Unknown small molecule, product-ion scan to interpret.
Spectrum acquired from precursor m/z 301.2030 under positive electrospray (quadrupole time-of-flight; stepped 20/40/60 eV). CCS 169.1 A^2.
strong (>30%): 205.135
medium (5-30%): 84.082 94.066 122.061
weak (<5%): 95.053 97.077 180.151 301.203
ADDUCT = [M+H]+
FRAGMENTS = 205.135 C12H17N2O+; 122.061 C7H8NO+; 97.077 C5H9N2+; 94.066 C6H8N+; 84.082 C5H10N+
FORMULA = C17H24N4O
SMILES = CCn1ccnc1C1CCCCN1Cc1nc(C)ccc1O
